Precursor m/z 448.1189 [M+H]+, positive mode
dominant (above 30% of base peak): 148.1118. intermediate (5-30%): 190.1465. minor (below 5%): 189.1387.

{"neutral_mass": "447.1109", "formula": "C21H25N3O2S3", "precursor_ion": "C21H26N3O2S3+", "fragments": "190.1465 C12H18N2+, 148.1118 C10H14N+", "name": "1-(2,3-DIMETHYLPHENYL)-4-{[2-METHYL-5-(2-METHYL-1,3-THIAZOL-4-YL)THIOPHEN-3-YL]SULFONYL}PIPERAZINE", "smiles": "c1(C)sc(-c2csc(C)n2)cc1S(=O)(=O)N1CCN(c2cccc(C)c2C)CC1", "instrument": "Orbitrap ID-X", "collision_energy": "NCE 45%"}
